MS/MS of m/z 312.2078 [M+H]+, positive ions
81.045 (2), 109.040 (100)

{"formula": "C19H25N3O", "fragments": "109.040 C5H5N2O+", "smiles": "C1(CCCc2ccccc2)CCCN(C(=O)c2cn(C)cn2)C1", "instrument": "Bruker timsTOF Pro 2", "collision_energy": "40 eV", "ccs": "172.9"}
